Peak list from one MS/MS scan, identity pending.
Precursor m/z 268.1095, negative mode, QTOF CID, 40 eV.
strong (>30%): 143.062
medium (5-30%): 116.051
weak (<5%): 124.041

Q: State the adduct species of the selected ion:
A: [M-H]-
Q: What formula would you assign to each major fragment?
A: 143.062 C9H7N2-
Q: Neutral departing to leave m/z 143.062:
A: C6H7NO2
Q: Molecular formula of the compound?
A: C15H15N3O2
Q: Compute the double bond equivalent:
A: 10
Q: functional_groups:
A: amide, benzene ring, pyridine
Q: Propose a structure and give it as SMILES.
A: O=C(CNC(=O)C1CC1)Nc1cnc2ccccc2c1
